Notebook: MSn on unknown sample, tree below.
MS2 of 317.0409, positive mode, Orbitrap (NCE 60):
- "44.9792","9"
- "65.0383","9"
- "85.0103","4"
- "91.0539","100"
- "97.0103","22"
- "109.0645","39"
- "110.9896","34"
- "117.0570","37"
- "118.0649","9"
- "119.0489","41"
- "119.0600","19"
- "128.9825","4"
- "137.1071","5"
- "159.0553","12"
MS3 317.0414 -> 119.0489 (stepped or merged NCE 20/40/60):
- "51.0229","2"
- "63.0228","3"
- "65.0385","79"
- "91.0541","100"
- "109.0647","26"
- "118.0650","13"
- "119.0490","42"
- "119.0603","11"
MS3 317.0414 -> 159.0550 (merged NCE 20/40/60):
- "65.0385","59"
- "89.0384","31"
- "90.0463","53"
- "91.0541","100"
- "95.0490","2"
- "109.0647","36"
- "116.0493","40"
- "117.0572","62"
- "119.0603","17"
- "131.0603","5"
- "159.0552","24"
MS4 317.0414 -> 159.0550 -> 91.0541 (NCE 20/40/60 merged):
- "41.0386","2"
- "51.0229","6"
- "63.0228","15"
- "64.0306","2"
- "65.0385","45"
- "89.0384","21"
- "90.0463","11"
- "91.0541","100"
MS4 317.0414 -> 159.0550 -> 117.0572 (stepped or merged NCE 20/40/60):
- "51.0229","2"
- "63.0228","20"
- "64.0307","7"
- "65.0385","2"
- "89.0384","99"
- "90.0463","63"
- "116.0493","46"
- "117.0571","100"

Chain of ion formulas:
C15H13N2O2S2+ -(C6H6OS2)-> C9H7N2O+ -(C2N2O)-> C7H7+
C15H13N2O2S2+ -(C6H6OS2)-> C9H7N2O+ -(CNO)-> C8H7N+
ADDUCT: [M+H]+
FORMULA: C15H12N2O2S2
SMILES: Cc1cccc(-c2nnc(SCC(=O)c3cccs3)o2)c1
